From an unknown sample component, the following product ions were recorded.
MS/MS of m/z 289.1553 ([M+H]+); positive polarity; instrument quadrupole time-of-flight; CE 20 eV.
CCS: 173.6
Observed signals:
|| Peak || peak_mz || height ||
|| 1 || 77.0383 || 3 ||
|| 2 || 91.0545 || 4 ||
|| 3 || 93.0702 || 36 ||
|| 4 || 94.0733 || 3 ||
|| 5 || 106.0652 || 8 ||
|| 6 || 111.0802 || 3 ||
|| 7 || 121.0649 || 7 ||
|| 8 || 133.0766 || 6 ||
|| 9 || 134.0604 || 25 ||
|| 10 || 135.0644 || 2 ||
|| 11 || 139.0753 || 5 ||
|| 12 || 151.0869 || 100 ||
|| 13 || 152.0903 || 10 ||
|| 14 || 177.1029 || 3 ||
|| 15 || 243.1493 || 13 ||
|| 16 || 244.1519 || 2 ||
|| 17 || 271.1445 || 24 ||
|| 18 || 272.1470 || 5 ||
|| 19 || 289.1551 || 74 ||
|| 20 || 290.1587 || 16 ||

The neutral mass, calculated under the [M+H]+ assumption, is 289.1553 - 1.0073 = 288.1480 Da.
Note: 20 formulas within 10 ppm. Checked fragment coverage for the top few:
C9H20N8OS -0.2 ppm, 79%
C7H22FN6O3P +1.8 ppm, 71%
C16H20N2O3 +2.2 ppm, 86%
C10H21N6O2P +5.8 ppm, 86%
C9H17FN8O2 +7.5 ppm, 74%
Parsimony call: C16H20N2O3 (+2.2 ppm, RDBE 8) beats C10H21N6O2P, which covers the fragments equally but needs more heteroatom kinds.
Fragment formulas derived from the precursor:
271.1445 C16H19N2O2+, loss of water (H2O)
243.1493 C15H19N2O+, loss of formic acid (or H2O + CO) (CH2O2)
151.0869 C8H11N2O+, loss of C8H10O2
139.0753 C8H11O2+, loss of C8H10N2O
134.0604 C8H8NO+, loss of C8H13NO2
133.0766 C8H9N2+, loss of C8H12O3
121.0649 C8H9O+, loss of C8H12N2O2
106.0652 C7H8N+, loss of C9H13NO3
93.0702 C7H9+, loss of C9H12N2O3
Candidate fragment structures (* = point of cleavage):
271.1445 *C(=O)C1CC2CC(NC(=O)c3cc(C)c(C)cn3)C2C1
243.1493 *C1CC2CC(NC(=O)c3cc(C)c(C)cn3)C2C1
151.0869 *NC(=O)c1cc(C)c(C)cn1
139.0753 *C1CC2CC(C(=O)O)CC12
Solution: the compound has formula C16H20N2O3 and SMILES Cc1cnc(C(=O)NC2CC3CC(C(=O)O)CC32)cc1C.
